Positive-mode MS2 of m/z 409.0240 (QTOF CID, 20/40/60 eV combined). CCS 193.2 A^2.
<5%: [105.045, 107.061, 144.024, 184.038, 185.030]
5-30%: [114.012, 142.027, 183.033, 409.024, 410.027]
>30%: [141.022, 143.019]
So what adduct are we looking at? [M+H]+
Molecular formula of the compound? C15H12ClF3N2O4S
Enter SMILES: FC(F)(F)Oc1ccc(S(=O)(=O)Nc2ccc(NC(C)=O)c(Cl)c2)cc1
